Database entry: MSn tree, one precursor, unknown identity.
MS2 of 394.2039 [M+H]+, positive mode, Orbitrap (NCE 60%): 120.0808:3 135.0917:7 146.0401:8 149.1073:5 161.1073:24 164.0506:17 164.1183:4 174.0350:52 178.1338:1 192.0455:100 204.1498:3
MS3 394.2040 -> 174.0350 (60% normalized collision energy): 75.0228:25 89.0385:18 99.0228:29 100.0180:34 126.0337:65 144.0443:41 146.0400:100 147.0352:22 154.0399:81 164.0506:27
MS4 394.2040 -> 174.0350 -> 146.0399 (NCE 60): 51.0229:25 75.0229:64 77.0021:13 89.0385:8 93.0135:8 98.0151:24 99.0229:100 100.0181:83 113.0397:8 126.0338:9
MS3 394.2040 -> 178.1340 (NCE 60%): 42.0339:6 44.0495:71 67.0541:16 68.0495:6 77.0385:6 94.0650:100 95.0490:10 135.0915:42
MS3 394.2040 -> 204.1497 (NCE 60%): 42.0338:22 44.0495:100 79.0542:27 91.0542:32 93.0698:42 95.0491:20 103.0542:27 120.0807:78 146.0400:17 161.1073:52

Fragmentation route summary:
C22H25FN5O+ -(C12H20N4)-> C10H5FNO+ -(CO)-> C9H5FN+
C22H25FN5O+ -(C12H9FN2O)-> C10H16N3+
C22H25FN5O+ -(C10H7FN2O)-> C12H18N3+
Neutral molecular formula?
C22H24FN5O
Resolved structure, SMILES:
Cc1nc(C2CCN(C(=O)c3cc(F)cc4cccnc34)CC2)c2n1CCNC2
